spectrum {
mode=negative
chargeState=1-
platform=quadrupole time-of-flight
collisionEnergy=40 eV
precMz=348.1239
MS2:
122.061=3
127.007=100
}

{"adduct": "[M-H]-", "formula": "C16H20ClN5O2", "fragments": "127.007 C5H4ClN2-, 122.061 C7H8NO-", "smiles": "c1(Cl)ccc(NC(=O)CN2CC(CO)C(c3cnn(C)c3)C2)nc1"}
